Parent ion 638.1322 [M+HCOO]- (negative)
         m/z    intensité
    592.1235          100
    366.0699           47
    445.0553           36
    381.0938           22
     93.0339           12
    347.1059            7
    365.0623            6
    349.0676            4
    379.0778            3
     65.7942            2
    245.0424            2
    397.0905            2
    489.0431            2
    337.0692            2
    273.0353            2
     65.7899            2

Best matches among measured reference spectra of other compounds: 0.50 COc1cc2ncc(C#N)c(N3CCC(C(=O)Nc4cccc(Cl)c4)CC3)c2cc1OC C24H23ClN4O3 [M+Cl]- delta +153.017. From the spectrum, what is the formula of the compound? C34H27NO5S2. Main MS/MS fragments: 592.1235 C34H26NO5S2-, 93.0339 C6H5O-. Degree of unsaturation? 22. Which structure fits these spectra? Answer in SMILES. c1(OC)ccc(C(=O)c2ccccc2-c2ccc3c(c2)S(=O)(=O)Cc2cc(C(=O)NCc4ccc(C)cc4)sc2-3)cc1. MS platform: Orbitrap ID-X. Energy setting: stepped or merged NCE 15/20/60.
